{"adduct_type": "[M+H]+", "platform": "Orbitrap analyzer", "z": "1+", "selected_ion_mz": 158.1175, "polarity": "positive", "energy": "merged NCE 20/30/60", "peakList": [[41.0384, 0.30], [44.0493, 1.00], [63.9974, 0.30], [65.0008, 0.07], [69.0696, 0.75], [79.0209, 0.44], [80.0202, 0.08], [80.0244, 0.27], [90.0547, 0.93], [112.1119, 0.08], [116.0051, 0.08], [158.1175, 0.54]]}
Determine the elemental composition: C8H15NO2
Deduced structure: CC(NC1CCCC1)C(=O)O
